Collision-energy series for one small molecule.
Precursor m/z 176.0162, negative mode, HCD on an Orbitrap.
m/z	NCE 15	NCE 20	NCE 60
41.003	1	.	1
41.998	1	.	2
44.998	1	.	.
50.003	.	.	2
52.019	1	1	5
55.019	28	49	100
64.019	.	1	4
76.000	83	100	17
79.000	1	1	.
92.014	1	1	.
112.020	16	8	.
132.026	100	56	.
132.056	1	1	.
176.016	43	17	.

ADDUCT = [M-H]-
FORMULA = C6H5F2NO3
SMILES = O=C(O)Cc1coc(C(F)F)n1
